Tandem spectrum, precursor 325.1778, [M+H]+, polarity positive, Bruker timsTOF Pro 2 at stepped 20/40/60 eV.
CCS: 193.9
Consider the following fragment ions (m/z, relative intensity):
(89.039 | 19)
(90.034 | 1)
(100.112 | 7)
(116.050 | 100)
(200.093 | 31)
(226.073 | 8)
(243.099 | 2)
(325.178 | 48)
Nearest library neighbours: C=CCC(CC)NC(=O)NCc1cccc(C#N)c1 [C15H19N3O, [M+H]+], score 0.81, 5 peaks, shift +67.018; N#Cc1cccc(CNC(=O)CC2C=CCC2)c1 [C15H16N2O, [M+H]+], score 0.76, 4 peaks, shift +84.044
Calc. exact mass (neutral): 324.1699
Provide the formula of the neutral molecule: C17H20N6O
Fragmentation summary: 226.073 C11H8N5O+, 200.093 C10H10N5+, 116.050 C8H6N+, 100.112 C6H14N+, 89.039 C7H5+
RDBE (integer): 11
Functional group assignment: nitrile; urea; benzene ring
Inferred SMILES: N#Cc1ccc(Cn2cnc(NC(=O)NCCC3CCC3)n2)cc1
Annotated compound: 1-{1-[(4-cyanophenyl)methyl]-1H-1,2,4-triazol-3-yl}-3-(2-cyclobutylethyl)urea
